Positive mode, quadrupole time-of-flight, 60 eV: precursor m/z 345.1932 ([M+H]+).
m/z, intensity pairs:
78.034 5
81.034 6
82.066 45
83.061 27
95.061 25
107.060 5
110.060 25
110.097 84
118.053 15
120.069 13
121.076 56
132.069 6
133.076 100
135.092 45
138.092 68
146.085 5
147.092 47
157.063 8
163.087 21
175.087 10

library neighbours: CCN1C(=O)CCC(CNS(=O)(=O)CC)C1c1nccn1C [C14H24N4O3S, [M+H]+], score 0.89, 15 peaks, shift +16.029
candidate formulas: C9H26FN8O3P (+2.8 ppm), C18H24N4O3 (+3.1 ppm), C14H28F3N2O2P (+5.4 ppm); 41 CHNOPSFCl formulas within 10 ppm
formula: C18H24N4O3
precursor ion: C18H25N4O3+
fragments: 147.092 C9H11N2+, 138.092 C8H12NO+, 135.092 C8H11N2+, 133.076 C8H9N2+, 121.076 C7H9N2+, 110.097 C7H12N+, 83.061 C4H7N2+, 82.066 C5H8N+
smiles: CCN1C(=O)CCC(CNC(=O)Cc2ccco2)C1c1nccn1C
